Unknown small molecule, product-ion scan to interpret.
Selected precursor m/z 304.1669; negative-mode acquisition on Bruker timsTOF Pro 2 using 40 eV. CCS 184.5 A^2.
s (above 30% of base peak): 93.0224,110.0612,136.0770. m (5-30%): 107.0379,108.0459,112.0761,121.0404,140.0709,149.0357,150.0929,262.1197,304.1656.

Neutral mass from [M-H]-: 304.1669 + 1.0073 = 305.1742 Da.
Formula: C16H23N3O3, +0.8 ppm, RDBE 7 (one of 15 candidates at 10 ppm).
MS2 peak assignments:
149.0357 C7H5N2O2-, loss of C9H17NO
136.0770 C8H10NO-, loss of C8H12N2O2
121.0404 C6H5N2O-, loss of C10H17NO2
110.0612 C6H8NO-, loss of C10H14N2O2
93.0224 C5H3NO-, loss of C11H19N2O2
Fragment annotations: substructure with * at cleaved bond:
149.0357 *Oc1cc(CNC(*)=O)ccn1
136.0770 *c1ccnc(OCCC)c1
121.0404 *NCc1ccnc(O*)c1
110.0612 *C1CC(C)CC(=O)N1
Output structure CCCOc1cc(CNC(=O)C2CC(C)CC(=O)N2)ccn1, formula C16H23N3O3.
